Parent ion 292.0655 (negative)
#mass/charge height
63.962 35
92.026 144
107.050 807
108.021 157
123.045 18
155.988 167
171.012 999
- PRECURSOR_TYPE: [M-H]-
- Formulas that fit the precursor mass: C6H17ClFN5O3S (+1.1 ppm), C14H15NO4S (+2.0 ppm), C10H15NO9 (-6.5 ppm), C11H19NO4S2 (-9.5 ppm); 41 CHNOPSFCl formulas within 10 ppm
- What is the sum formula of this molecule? C14H15NO4S
- Assigned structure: COc1ccc(S(=O)(=O)Nc2ccc(C)cc2O)cc1
- Which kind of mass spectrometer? Bruker timsTOF Pro 2
- Which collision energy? 40 eV
- CCS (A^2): 166.9
